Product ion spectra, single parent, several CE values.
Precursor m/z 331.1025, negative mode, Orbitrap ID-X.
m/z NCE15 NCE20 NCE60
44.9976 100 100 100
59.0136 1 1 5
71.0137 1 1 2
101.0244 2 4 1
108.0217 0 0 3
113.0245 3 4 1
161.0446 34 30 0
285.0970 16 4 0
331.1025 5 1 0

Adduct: [M+HCOO]-
Fragments: 285.0970 C13H17O7-, 161.0446 C6H9O5-, 44.9976 CHO2-
Formula: C13H18O7
Class: Organic oxygen compounds > Organooxygen compounds
Np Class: Shikimates and Phenylpropanoids / Phenylpropanoids (C6-C3)
Name: Methylarbutin
Smiles: COc1ccc(OC2OC(CO)C(O)C(O)C2O)cc1
